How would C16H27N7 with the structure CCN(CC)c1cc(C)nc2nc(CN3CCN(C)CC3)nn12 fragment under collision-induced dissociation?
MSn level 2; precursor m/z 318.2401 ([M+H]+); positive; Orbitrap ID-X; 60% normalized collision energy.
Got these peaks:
strong (>30%): 70.0648
medium (5-30%): 42.0337 98.0835 113.1069
